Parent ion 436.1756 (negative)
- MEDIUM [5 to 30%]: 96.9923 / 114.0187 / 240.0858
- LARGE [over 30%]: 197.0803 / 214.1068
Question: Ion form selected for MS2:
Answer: [M-H]-
Question: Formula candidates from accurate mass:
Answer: C16H33ClFNO9 (+0.2 ppm), C25H27NO6 (-2.2 ppm), C20H30F3NO4S (-4.3 ppm); 77 CHNOPSFCl formulas within 5 ppm
Question: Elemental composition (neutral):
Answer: C25H27NO6
Question: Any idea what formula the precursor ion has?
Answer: C25H26NO6-
Question: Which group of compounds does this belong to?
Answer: Carboxylic acids and derivatives / Amino acids, peptides, and analogues
Question: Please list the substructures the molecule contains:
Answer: carboxylic acid; ester; carbamate; benzene ring
Question: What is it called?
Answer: Fmoc-Asp(OcHex)-OH
Question: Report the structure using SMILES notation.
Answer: O=C(CC(NC(=O)OCC1c2ccccc2-c2ccccc21)C(=O)O)OC1CCCCC1
Question: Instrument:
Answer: Orbitrap ID-X
Question: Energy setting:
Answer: 15% (normalized)
